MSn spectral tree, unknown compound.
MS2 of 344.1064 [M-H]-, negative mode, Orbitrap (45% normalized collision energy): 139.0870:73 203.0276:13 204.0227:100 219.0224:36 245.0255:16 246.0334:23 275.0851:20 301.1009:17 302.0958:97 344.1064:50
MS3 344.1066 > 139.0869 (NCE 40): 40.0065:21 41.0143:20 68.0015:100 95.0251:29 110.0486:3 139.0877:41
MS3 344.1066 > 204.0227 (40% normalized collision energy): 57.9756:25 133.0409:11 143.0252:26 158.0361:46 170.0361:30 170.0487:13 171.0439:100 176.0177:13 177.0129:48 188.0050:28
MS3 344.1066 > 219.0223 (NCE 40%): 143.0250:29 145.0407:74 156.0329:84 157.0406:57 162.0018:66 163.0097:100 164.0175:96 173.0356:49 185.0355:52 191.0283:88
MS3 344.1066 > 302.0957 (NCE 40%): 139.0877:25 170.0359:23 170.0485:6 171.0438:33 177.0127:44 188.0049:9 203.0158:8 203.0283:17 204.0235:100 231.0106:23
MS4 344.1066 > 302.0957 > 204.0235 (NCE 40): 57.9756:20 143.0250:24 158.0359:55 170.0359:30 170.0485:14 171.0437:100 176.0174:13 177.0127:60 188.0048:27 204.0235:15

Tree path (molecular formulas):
C17H18N3O3S- -(C8H12O2)-> C9H6N3OS-
C17H18N3O3S- -(C7H11NO)-> C10H7N2O2S-
C17H18N3O3S- -(C2H2O)-> C15H16N3O2S- -(C6H10O)-> C9H6N3OS-
Determine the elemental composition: C17H19N3O3S. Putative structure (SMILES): CCC(CC)C(=O)Nc1nc(-c2ccc3c(c2)NC(=O)CO3)cs1.
